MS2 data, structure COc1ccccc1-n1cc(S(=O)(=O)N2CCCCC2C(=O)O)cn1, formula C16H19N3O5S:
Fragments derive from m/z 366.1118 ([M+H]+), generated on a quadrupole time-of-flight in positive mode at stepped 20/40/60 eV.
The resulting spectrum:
366.113 , 1.00
320.107 , 0.84
134.061 , 0.67
84.081 , 0.47
237.033 , 0.46
173.071 , 0.37
115.055 , 0.29
120.045 , 0.28
175.087 , 0.22
121.052 , 0.21
91.055 , 0.18
77.039 , 0.10
CCS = 183.8
